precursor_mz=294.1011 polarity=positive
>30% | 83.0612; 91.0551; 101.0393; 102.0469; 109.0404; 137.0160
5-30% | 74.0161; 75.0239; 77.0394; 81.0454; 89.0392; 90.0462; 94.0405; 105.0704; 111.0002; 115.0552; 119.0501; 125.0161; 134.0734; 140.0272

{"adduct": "[M+H]+", "candidate_formulas": "C14H16ClN3O2 (+2.5 ppm), C11H20Cl2F3N (+4.6 ppm), C7H18F2N3O5P (-4.7 ppm), C9H16ClF4N3O (+6.9 ppm), C7H12F5N5O2 (+9.2 ppm); 38 CHNOPSFCl formulas within 10 ppm", "formula": "C14H16ClN3O2", "fragments": "137.0160 C8H6Cl+, 115.0552 C9H7+, 109.0404 C5H5N2O+, 102.0469 C8H6+, 101.0393 C8H5+, 91.0551 C7H7+, 83.0612 C4H7N2+, 75.0239 C6H3+", "diagnostic_ions": "125.0161 = chlorobenzyl, 91.0551 = benzyl/tropylium, 77.0394 = phenyl", "groups": "amide, methoxy, benzene ring, pyrazole, aryl chloride", "smiles": "COCC(NC(=O)c1ccnn1C)c1ccc(Cl)cc1", "instrument": "Bruker timsTOF Pro 2", "collision_energy": "60 eV", "ccs": "176.1"}
